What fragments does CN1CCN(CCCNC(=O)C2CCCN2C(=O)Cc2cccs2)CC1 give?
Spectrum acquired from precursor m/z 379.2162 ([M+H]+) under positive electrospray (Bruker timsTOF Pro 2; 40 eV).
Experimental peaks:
**> 30 %** 70.0652 [C4H8N+]; 194.0642 [C10H12NOS+]; 279.1164 [C14H19N2O2S+]
**5–30 %** 141.1392 [C8H17N2+]; 379.2161 [C19H31N4O2S+]; 86.0599 [C4H8NO+]; 155.1182 [C8H15N2O+]; 261.1058 [C14H17N2OS+]; 196.0615
**≤ 5 %** 113.1077 [C6H13N2+]; 222.0589 [C11H12NO2S+]; 139.1235 [C8H15N2+]; 97.0109 [C5H5S+]; 255.2174 [C13H27N4O+]; 281.1145; 168.1498 [C9H18N3+]; 158.1664 [C8H20N3+]; 101.1079 [C5H13N2+]
